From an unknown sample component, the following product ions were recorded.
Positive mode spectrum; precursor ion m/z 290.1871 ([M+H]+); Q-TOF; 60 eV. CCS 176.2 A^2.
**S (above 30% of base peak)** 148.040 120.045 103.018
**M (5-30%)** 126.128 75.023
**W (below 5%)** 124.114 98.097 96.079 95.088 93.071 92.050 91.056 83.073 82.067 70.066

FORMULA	C16H23N3O2
SMILES	CN1CCCC(CCNC(=O)c2ccc(C(N)=O)cc2)C1
